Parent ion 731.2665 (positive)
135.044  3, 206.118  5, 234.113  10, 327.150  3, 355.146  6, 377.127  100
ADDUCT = [2M+Na]+
FORMULA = C20H19FN2O3
SMILES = C1(=O)Nc2ccccc2N(C(=O)COc2ccccc2F)C12CCCC2
NAME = 1'-[2-(2-fluorophenoxy)acetyl]-3',4'-dihydro-1'H-spiro[cyclopentane-1,2'-quinoxalin]-3'-one
INSTRUMENT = Bruker timsTOF Pro 2
COLLISION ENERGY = 40 eV
CCS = 255.2
